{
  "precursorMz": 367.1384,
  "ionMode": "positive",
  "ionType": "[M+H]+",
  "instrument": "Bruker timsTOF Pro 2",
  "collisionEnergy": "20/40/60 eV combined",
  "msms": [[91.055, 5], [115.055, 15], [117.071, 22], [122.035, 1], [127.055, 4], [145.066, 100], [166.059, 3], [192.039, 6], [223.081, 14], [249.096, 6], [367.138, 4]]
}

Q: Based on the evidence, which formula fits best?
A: C17H17F3N4O2
Q: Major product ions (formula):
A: 249.096 C9H12F3N4O+; 223.081 C7H10F3N4O+; 192.039 C6H5F3N3O+
Q: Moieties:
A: urea; benzene ring; furan; pyrazole; trifluoromethyl
Q: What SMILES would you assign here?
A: CC(c1cc2ccccc2o1)N(C)C(=O)Nc1cnn(CC(F)(F)F)c1
